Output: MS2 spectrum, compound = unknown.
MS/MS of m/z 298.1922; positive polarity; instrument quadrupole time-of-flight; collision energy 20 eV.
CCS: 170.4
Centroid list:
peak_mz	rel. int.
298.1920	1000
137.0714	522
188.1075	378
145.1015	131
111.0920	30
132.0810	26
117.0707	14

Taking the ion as [M+H]+, the neutral mass is 298.1922 - 1.0073 = 297.1849 Da.
At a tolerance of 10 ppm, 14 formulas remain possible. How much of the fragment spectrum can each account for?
C15H24FN3O2 -1.1 ppm, 64%
C18H23N3O +2.7 ppm, 99%
C8H21F2N9O +4.1 ppm, 51%
C15H27N3OS -8.6 ppm, 64%
Consensus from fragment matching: C18H23N3O (+2.7 ppm error, RDBE 9).
Taking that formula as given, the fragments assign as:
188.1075 C12H14NO+, loss of C6H10N2
145.1015 C11H13+, loss of C7H11N3O
137.0714 C7H9N2O+, loss of C11H15N
111.0920 C6H11N2+, loss of C12H13NO
Cleaved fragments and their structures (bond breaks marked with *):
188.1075 *C(=O)N1CCc2ccccc2C1CC
145.1015 *CCc1ccccc1C(*)CC
137.0714 *C(=O)c1c(C)nn(C)c1C
111.0920 *c1c(C)nn(C)c1C
Answer: C18H23N3O, CCC1c2ccccc2CCN1C(=O)c1c(C)nn(C)c1C
